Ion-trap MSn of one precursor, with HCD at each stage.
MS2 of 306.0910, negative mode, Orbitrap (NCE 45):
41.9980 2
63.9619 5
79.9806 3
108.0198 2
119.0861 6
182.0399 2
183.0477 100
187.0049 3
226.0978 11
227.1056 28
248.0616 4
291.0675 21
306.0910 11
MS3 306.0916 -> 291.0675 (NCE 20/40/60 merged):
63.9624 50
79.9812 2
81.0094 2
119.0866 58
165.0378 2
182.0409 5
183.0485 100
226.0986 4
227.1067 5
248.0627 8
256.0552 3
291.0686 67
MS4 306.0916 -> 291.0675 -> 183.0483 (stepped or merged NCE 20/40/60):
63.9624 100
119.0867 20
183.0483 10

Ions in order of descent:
C14H16N3O3S- -(CH3)-> C13H13N3O3S- -(C4H2N3O)-> C9H11O2S-
Question: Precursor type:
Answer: [M-H]-
Question: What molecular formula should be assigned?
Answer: C14H17N3O3S
Question: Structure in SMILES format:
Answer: COc1ncc(NS(=O)(=O)c2c(C)cc(C)cc2C)cn1
